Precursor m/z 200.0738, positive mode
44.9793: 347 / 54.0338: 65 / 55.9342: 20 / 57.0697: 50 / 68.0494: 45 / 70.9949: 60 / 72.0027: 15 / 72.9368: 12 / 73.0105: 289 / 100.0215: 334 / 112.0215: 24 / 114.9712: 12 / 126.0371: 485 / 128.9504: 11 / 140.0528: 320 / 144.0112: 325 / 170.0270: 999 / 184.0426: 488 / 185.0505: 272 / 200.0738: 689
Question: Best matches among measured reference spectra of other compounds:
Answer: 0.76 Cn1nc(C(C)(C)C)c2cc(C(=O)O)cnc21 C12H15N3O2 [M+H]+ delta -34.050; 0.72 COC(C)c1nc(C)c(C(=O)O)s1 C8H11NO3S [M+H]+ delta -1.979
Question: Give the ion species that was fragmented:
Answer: [M+H]+
Question: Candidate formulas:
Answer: C9H13NO2S (-0.9 ppm), C7H7F2N5 (-2.2 ppm), C4H14ClN5S (+3.4 ppm), C6H11F2NO4 (+4.6 ppm)
Question: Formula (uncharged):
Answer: C9H13NO2S
Question: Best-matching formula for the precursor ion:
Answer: C9H14NO2S+
Question: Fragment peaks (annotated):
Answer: 184.0426 C8H10NO2S+; 170.0270 C7H8NO2S+; 126.0371 C6H8NS+
Question: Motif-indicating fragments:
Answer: 57.0697 = butyl cation
Question: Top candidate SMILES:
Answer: Cc1nc(C(C)(C)C)sc1C(=O)O
Question: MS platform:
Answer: Orbitrap ID-X, MSn scans merged into one pseudo-MS2
Question: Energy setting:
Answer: stepped or merged NCE 20/40/45/60
